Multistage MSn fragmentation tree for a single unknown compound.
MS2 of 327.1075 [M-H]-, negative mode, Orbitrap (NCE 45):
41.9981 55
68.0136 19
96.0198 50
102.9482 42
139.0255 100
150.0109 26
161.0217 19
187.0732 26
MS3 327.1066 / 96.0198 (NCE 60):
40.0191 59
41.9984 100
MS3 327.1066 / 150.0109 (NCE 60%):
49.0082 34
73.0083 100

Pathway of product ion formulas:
C14H14F3N4O2-, minus C11H12F3NO gives C3H2N3O-
{"formula": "C14H15F3N4O2", "smiles": "CC(C)(C(=O)NCc1n[nH]c(=O)[nH]1)c1cccc(C(F)(F)F)c1"}
